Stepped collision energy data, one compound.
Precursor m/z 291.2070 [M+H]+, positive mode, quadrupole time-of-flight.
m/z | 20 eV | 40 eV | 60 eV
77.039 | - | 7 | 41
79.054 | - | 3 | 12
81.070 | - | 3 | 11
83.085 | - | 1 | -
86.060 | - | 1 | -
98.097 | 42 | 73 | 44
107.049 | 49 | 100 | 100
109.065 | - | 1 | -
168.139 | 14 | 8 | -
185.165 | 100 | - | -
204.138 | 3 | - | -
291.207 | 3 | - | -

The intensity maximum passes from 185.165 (C10H21N2O+) at low energy to 107.049 (C7H7O+) at high energy.
fragments: 185.165 C10H21N2O+; 168.139 C10H18NO+; 107.049 C7H7O+; 98.097 C6H12N+; 81.070 C6H9+; 79.054 C6H7+; 77.039 C6H5+
formula: C17H26N2O2
smiles: CCCNC(=O)C1(NCc2ccc(O)cc2)CCCCC1
name: 1-{[(4-hydroxyphenyl)methyl]amino}-N-propylcyclohexane-1-carboxamide
